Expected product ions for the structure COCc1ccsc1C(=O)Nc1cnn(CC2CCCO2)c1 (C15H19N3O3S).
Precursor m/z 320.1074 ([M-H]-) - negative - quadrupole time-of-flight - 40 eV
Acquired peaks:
93.9885 2
94.9965 21
97.0117 11
108.0204 30
127.0217 100
288.0829 6
Collision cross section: 181.7
